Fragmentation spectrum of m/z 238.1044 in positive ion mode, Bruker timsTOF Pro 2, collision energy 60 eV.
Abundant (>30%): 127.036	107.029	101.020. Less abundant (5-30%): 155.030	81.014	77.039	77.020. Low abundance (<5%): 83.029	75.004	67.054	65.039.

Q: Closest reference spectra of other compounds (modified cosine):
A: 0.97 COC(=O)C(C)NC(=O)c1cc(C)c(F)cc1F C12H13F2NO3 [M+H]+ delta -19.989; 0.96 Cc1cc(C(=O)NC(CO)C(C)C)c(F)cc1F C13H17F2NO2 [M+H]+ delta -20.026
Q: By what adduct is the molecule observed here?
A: [M+H-NH3]+
Q: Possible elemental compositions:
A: C15H20ClF (-0.3 ppm), C8H22N4OS2 (+0.7 ppm), C13H16F2N2O (+2.4 ppm), C6H13F3N8 (+8.4 ppm); 15 CHNOPSFCl formulas within 10 ppm
Q: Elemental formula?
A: C13H16F2N2O
Q: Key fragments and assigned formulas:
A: 155.030 C8H5F2O+; 127.036 C7H5F2+; 107.029 C7H4F+; 77.039 C6H5+
Q: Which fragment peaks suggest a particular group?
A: 77.039 = phenyl
Q: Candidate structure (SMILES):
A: Cc1cc(F)c(C(=O)NCC2CC(N)C2)cc1F
